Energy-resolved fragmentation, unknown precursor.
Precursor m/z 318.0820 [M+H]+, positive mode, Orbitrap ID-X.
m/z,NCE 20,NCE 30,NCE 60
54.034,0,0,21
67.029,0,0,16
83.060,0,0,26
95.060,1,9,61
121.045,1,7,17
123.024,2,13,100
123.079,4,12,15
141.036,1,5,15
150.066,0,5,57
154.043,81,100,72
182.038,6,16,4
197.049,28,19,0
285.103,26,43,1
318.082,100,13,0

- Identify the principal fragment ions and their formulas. 154.043 C6H8N3S+; 141.036 C5H7N3S+; 95.060 C5H7N2+; 67.029 C3H3N2+
- Candidate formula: C14H12FN5OS
- Annotation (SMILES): Cc1cc(N)nc(SCc2nnc(-c3ccc(F)cc3)o2)n1
